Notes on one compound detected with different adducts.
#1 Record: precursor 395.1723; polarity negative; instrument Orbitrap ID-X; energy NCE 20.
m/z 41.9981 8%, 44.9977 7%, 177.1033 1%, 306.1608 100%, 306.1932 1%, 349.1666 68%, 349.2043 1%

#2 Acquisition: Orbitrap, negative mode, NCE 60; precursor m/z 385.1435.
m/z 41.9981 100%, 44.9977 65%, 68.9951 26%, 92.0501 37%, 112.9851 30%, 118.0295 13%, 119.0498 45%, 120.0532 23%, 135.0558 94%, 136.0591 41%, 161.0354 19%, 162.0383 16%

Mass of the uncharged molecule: 350.1741 from 395.1723 as [M+HCOO]-, 350.1741 from 385.1435 as [M+Cl]-.
What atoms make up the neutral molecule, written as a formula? C20H22N4O2
What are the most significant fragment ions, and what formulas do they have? from the [M+HCOO]- precursor, 349.1666 C20H21N4O2-, 306.1608 C19H20N3O-, 41.9981 CNO-
Report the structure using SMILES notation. CC(NC(=O)C(Cc1c[nH]c2ccccc12)NC(N)=O)c1ccccc1
